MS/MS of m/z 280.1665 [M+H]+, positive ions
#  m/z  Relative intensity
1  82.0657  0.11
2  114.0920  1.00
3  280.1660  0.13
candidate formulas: C11H22FN3O4 (-0.8 ppm), C14H21N3O3 (+3.3 ppm), C11H25N3O3S (-8.7 ppm), C9H19F2N7O (-9.6 ppm); 12 CHNOPSFCl formulas within 10 ppm
formula: C14H21N3O3
fragments: 114.0920 C6H12NO+; 82.0657 C5H8N+
name: (2S,4S)-4-methoxy-N-[(6-methoxypyridin-2-yl)methyl]-1-methylpyrrolidine-2-carboxamide
smiles: COc1cccc(CNC(=O)C2CC(OC)CN2C)n1
instrument: Bruker timsTOF Pro 2
collision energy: 20 eV
ccs: 162.6
